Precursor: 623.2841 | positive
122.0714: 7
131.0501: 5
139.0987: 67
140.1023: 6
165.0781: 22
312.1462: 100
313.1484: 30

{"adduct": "[2M+H]+", "formula": "C16H17N5O2", "precursor_ion": "C32H35N10O4+", "fragments": "312.1462 C16H18N5O2+, 165.0781 C7H9N4O+, 139.0987 C6H11N4+", "smiles": "O=C(NCc1cc2ccccc2o1)NCc1nnc2n1CCC2", "instrument": "Bruker timsTOF Pro 2", "collision_energy": "40 eV", "ccs": "233.2"}
